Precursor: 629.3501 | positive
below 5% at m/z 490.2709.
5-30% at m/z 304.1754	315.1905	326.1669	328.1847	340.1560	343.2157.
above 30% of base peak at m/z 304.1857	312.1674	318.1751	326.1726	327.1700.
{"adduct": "[2M+Na]+", "formula": "C14H21N7O", "instrument": "Bruker timsTOF Pro 2", "collision_energy": "20 eV", "ccs": "237.1"}
